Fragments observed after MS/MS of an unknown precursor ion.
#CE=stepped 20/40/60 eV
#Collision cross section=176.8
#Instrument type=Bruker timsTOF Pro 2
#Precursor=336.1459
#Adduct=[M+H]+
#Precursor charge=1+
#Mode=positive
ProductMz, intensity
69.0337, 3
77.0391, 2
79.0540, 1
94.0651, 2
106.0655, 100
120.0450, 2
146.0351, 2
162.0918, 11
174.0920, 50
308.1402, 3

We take [M+H]+, so the intact neutral weighs 336.1459 - 1.0073 = 335.1386 Da.
49 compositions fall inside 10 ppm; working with C18H17N5O2 (+1.2 ppm; RDBE 13).
Product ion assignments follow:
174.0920 C11H12NO+, loss of C7H6N4O
162.0918 C10H12NO+, loss of C8H6N4O
106.0655 C7H8N+, loss of C11H10N4O2
Compound: O=C(NCc1ccc(NC(=O)C2CC2)cc1)c1ccc2[nH]nnc2c1; Formula: C18H17N5O2
